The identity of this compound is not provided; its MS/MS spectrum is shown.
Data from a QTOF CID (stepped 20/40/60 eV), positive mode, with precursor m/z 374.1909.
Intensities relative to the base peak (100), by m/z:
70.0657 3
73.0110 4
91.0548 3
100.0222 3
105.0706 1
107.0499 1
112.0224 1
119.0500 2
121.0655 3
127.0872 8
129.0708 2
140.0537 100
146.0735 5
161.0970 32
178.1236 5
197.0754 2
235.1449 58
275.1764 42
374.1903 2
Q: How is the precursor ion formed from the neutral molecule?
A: [M+H]+
Q: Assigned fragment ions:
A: 275.1764 C16H23N2O2+, 235.1449 C13H19N2O2+, 140.0537 C7H10NS+
Q: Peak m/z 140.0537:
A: C7H10NS+
Q: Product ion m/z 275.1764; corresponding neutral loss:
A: C4H5NS
Q: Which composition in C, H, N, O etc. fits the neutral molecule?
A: C20H27N3O2S
Q: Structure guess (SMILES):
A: COc1ccc(C2CCCN2C(=O)CNC(C)(C)c2ncc(C)s2)cc1
